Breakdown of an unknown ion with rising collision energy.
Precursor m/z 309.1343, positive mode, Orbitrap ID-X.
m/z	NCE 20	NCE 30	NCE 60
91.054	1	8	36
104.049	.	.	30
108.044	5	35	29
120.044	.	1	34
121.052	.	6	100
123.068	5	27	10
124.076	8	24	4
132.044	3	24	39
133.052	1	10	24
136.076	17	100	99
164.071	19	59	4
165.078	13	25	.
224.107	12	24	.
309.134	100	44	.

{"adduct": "[M+H]+", "formula": "C17H16N4O2", "smiles": "COc1ccccc1NC(=O)Cn1cc(-c2ccccc2)nn1"}
